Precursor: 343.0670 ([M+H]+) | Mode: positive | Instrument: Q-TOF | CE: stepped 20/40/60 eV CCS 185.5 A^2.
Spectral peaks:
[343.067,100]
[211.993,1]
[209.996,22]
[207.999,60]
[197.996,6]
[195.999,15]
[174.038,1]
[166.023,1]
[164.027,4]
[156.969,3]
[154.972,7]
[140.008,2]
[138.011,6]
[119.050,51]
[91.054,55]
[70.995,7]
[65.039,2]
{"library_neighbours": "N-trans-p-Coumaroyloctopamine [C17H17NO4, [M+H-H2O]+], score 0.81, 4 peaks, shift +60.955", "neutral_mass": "342.0594", "formula": "C18H15ClN2OS", "precursor_ion": "C18H16ClN2OS+", "groups": "amide; benzene ring; thiazole; aryl chloride", "smiles": "Clc1ccc(-c2ncc(CNC(=O)c3ccccc3C)s2)cc1", "name": "N-{[2-(4-chlorophenyl)-1,3-thiazol-5-yl]methyl}-2-methylbenzamide"}
